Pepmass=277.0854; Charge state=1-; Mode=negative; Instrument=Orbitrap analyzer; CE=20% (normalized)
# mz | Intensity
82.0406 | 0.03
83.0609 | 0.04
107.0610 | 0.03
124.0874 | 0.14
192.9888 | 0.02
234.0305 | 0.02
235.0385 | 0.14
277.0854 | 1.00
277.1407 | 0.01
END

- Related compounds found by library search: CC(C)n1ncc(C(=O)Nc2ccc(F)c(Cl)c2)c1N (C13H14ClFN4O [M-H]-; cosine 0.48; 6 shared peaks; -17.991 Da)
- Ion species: [M-H]-
- Formulas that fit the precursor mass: C13H15ClN4O (-2.7 ppm), C10H18N2O5S (-3.5 ppm), C8H12F2N6O3 (-4.4 ppm); 17 CHNOPSFCl formulas within 5 ppm
- So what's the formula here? C13H15ClN4O
- Which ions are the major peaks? 235.0385 C10H8ClN4O-, 124.0874 C6H10N3-, 107.0610 C6H7N2-, 82.0406 C3H4N3-
- Which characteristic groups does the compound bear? amide; benzene ring; pyrazole; aryl chloride
- SMILES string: CC(C)n1ncc(C(=O)Nc2ccc(Cl)cc2)c1N
